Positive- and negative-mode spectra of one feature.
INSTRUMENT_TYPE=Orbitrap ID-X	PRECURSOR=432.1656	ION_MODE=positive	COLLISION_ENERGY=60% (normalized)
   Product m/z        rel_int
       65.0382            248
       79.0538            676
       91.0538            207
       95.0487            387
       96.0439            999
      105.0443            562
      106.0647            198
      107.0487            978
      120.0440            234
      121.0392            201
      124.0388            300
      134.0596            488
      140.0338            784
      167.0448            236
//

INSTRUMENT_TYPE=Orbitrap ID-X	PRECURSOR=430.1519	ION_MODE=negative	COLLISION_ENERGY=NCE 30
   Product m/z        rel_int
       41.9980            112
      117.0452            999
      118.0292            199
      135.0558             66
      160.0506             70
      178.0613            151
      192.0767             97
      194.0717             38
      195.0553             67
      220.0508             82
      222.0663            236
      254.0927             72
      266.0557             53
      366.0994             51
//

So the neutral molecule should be 431.1583 from 432.1656 as [M+H]+, 431.1592 from 430.1519 as [M-H]-.
1. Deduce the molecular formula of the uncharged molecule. C23H21N5O4
2. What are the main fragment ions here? from the [M+H]+ precursor, 134.0596 C8H8NO+; 107.0487 C7H7O+; 105.0443 C6H5N2+; 95.0487 C6H7O+; 79.0538 C6H7+
3. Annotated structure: COc1ccccc1C=NNC(=O)c1cccc(C(=O)NN=Cc2ccccc2OC)n1
